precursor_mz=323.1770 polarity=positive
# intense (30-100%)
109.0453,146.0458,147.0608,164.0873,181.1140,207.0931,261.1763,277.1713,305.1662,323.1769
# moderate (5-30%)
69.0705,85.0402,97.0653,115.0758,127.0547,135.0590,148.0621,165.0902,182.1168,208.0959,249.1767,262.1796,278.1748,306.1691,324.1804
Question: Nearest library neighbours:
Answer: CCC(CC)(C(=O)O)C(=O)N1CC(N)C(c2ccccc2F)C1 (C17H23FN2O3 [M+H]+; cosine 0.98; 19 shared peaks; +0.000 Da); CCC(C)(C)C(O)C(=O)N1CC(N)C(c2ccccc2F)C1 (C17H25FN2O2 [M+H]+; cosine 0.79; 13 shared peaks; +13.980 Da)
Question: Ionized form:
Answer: [M+H]+
Question: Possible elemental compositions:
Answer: C17H23FN2O3 (+1.4 ppm), C14H24F2N2O4 (-2.1 ppm), C12H26N4O4S (+7.0 ppm), C14H27FN2O3S (-9.1 ppm); 28 CHNOPSFCl formulas within 10 ppm
Question: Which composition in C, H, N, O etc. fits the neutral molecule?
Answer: C17H23FN2O3
Question: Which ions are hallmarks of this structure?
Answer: 109.0453 = fluorobenzyl
Question: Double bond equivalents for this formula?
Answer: 7
Question: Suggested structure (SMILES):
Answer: CCC(CC)(C(=O)O)C(=O)N1CC(N)C(c2cccc(F)c2)C1
Question: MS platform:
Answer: Bruker timsTOF Pro 2
Question: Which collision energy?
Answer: 20/40/60 eV combined
Question: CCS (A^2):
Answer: 172.4
